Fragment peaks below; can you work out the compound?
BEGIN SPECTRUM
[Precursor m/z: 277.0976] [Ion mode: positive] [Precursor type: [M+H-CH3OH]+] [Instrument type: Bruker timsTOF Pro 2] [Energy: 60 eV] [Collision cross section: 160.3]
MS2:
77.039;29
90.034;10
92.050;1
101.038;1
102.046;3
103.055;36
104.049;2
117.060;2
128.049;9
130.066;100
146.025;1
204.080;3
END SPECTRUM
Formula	C18H16N2O3
Smiles	COC(=O)c1ccccc1NC(=O)Cc1c[nH]c2ccccc12
